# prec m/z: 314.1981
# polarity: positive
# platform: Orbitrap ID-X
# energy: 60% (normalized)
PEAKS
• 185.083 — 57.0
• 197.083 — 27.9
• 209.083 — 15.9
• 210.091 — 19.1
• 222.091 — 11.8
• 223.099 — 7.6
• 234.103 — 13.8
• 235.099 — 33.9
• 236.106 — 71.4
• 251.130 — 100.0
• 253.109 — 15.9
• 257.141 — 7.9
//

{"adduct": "[M+H]+", "formula": "C17H23N5O", "class": "Organoheterocyclic compounds > Quinolines and derivatives > Imidazoquinolines", "smiles": "CCNCc1nc2c(N)nc3ccccc3c2n1CC(C)(C)O", "name": "Gardiquimod"}
